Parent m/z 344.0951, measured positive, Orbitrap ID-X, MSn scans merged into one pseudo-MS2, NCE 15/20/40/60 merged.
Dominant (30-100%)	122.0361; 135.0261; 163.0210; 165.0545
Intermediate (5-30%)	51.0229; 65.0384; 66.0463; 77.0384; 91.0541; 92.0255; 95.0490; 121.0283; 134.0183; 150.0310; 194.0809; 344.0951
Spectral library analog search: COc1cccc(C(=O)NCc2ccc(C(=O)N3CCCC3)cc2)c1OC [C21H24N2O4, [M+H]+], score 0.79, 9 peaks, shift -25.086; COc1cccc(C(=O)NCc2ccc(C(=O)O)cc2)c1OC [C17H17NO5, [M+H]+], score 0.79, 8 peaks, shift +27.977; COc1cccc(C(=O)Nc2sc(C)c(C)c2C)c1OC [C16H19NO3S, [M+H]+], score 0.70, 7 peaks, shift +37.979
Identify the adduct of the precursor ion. [M+H]+
Which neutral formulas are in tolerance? C18H17NO4S (0.0 ppm), C9H19FN5O4PS (-0.3 ppm), C11H11F6N5O (+3.0 ppm), C20H19Cl2N (-4.8 ppm); 44 CHNOPSFCl formulas within 5 ppm
Chemical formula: C18H17NO4S
Connectivity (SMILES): c1(CNC(=O)c2cccc(OC)c2OC)cc(-c2ccoc2)cs1
